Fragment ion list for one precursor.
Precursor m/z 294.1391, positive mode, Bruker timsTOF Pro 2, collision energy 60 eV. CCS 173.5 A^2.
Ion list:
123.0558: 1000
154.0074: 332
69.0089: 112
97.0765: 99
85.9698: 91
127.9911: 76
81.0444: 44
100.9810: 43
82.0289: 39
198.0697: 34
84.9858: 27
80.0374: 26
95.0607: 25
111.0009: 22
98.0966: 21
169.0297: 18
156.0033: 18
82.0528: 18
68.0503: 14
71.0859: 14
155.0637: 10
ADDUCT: [M+H]+
FORMULA: C13H19N5OS
SMILES: CCC(CC)c1nnc(NC(=O)c2cc(C)nn2C)s1
